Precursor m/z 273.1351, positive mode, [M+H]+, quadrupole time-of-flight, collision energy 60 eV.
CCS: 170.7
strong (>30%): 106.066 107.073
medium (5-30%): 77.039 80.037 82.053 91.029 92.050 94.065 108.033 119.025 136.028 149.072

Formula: C14H16N4O2
Groups: methoxy; urea; pyridine
Smiles: COc1ccc(NC(=O)NCc2ccc(C)nc2)cn1
